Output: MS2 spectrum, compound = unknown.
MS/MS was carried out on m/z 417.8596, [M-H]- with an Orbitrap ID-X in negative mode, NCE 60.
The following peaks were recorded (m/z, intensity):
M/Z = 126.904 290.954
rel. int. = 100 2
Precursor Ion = C12H6I2N-
Formula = C12H7I2N
Np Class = Alkaloids; Tryptophan alkaloids
Smiles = Ic1ccc2[nH]c3ccc(I)cc3c2c1
Name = 3,6-Diiodo-9H-carbazole
